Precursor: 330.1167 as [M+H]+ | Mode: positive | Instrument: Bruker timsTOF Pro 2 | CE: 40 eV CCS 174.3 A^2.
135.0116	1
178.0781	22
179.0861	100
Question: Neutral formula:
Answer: C18H19NO3S
Question: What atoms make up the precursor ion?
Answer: C18H20NO3S+
Question: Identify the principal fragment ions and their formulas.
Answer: 179.0861 C14H11+, 178.0781 C14H10+
Question: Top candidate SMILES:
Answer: CC(C(=O)N1Cc2ccccc2-c2ccccc2C1)S(C)(=O)=O
